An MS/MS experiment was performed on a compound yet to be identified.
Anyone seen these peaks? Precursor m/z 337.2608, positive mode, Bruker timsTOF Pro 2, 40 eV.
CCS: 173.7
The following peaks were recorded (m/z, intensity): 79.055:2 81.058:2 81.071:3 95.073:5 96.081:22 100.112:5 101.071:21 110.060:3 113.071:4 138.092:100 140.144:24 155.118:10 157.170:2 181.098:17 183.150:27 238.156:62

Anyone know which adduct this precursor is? [M+H]+
Identify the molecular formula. C18H32N4O2
Propose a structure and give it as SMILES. Cc1noc(C)c1C(C)CNC(=O)NCC(C)N1CCC(C)CC1
